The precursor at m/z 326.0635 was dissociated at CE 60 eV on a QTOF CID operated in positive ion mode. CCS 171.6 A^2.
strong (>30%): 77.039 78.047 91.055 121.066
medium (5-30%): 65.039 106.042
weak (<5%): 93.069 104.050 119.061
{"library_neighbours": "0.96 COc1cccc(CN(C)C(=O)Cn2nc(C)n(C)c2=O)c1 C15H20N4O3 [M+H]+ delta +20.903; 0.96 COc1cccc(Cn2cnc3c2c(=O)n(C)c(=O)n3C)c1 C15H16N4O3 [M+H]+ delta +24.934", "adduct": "[M+H]+", "candidate_formulas": "C13H15N3O3S2 (+2.3 ppm), C10H11ClF3N5O2 (+2.7 ppm), C9H15ClF3NO6 (+6.8 ppm); 83 CHNOPSFCl formulas within 10 ppm", "formula": "C13H15N3O3S2", "smiles": "n1nc(NCC=C)sc1S(=O)(=O)Cc1cccc(OC)c1"}
